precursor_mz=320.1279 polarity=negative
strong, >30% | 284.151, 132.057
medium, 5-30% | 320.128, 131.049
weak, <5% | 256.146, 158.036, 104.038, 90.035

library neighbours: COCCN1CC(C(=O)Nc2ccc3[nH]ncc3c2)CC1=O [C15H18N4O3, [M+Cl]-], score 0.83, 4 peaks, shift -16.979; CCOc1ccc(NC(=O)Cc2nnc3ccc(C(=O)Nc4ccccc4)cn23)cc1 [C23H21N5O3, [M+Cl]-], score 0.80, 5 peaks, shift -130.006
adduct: [M+Cl]-
candidate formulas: C15H19N5O (-1.6 ppm), C7H21ClFN9 (-2.6 ppm), C10H19F4N5 (+2.9 ppm); 7 CHNOPSFCl formulas within 5 ppm
formula: C15H19N5O
fragments: 284.151 C15H18N5O-, 90.035 C6H4N-
groups: amide, benzene ring
smiles: O=C(CC1CCCCC1)Nc1cccc(-n2cnnn2)c1
name: 2-CYCLOHEXYL-N-[3-(1H-1,2,3,4-TETRAAZOL-1-YL)PHENYL]ACETAMIDE
instrument: Orbitrap ID-X
collision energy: NCE 15/20/60 merged
